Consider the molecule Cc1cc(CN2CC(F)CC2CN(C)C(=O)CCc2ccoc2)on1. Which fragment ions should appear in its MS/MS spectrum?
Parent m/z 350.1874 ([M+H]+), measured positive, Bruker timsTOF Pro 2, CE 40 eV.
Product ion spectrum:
over 30%: 197.109, 96.045. 5 to 30%: 114.072, 96.081, 177.103, 95.050, 94.066, 81.034, 102.072, 128.088, 224.109, 125.071.
Collision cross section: 178.4
